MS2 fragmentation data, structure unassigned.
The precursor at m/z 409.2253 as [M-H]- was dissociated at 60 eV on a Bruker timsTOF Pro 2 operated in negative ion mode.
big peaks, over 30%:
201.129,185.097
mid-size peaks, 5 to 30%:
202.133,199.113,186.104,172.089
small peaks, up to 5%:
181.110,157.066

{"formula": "C23H30N4O3", "groups": "amide, methoxy, benzene ring", "smiles": "COCc1nc2n(n1)CC(NC(=O)C1CC13CCOc1ccc(C(C)C)cc13)CC2"}
